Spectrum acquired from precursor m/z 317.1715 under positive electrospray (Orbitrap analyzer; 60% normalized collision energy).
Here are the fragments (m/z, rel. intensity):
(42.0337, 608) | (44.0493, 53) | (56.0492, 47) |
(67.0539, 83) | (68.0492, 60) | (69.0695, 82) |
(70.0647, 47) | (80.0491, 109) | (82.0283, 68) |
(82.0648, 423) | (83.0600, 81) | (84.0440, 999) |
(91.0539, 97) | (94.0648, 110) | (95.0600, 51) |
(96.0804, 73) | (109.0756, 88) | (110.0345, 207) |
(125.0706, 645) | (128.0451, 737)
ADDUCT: [M+H]+
NEUTRAL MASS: 316.1648
FORMULA: C15H20N6O2
SMILES: CCc1cnc(OC2CCN(C(=O)c3cn(C)nn3)CC2)nc1
